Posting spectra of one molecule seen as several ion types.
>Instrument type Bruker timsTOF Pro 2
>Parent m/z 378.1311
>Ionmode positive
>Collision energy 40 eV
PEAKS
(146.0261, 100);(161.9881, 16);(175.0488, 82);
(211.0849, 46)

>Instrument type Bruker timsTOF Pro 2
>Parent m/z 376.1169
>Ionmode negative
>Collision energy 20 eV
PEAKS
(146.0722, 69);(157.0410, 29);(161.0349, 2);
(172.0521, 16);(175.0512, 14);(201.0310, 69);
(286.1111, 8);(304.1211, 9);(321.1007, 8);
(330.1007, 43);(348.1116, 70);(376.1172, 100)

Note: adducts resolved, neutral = 377.1238 from 378.1311 as [M+H]+; 377.1242 from 376.1169 as [M-H]-.
What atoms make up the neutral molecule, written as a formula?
C18H15N7O3
Exercise: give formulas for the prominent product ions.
from the [M+H]+ precursor, 175.0488 C9H7N2O2+
Which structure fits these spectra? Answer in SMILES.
c1cccc2[nH]c(=O)n(CC(=O)Nc3ccc(C)c(-n4cnnn4)c3)c(=O)c12
Compound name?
2-(2,4-dioxo-1,2,3,4-tetrahydroquinazolin-3-yl)-N-[4-methyl-3-(1H-1,2,3,4-tetrazol-1-yl)phenyl]acetamide
